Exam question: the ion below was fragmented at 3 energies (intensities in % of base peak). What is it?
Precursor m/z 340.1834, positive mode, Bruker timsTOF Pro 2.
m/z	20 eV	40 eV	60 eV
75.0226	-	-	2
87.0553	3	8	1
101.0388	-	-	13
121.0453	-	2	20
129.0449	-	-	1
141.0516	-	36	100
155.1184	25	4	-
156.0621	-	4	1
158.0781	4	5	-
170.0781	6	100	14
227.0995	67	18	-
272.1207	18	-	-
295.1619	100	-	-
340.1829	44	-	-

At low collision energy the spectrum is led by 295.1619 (C16H21F2N2O+); at high energy, 141.0516 (C8H7F2+) takes over.
Which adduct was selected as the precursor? [M+H]+
From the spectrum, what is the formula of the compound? C17H23F2N3O2
Proposed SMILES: NC(=O)CN(CC(=O)NCCc1c(F)cccc1F)C1CCCC1
Which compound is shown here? 2-[(carbamoylmethyl)(cyclopentyl)amino]-N-[2-(2,6-difluorophenyl)ethyl]acetamide
